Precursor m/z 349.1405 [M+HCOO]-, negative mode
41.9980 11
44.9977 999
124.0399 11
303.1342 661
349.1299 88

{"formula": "C16H20N2O4", "precursor_ion": "C17H21N2O6-", "fragments": "303.1342 C16H19N2O4-", "rdbe": "8", "smiles": "Cc1occc1C(=O)NCCCCNC(=O)c1ccoc1C", "name": "2-methyl-N-{4-[(2-methyl-3-furoyl)amino]butyl}-3-furamide", "instrument": "Orbitrap ID-X", "collision_energy": "20% (normalized)"}
